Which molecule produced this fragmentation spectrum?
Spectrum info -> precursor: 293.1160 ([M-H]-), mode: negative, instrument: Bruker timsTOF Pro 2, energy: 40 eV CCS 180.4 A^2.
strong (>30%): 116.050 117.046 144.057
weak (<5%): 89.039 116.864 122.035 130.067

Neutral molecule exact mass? 294.1229
Ion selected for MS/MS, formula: C15H13N6O-
Main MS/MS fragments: 144.057 C8H6N3-; 122.035 C5H4N3O-
Fragment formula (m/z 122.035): C5H4N3O-
Single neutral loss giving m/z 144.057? C7H7N3O
Give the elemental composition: C15H14N6O
Determine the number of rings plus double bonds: 12
Substructure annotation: amide; benzene ring; pyrazole
2D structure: O=C(c1cc[nH]n1)N1CC(n2cc(-c3ccccc3)nn2)C1
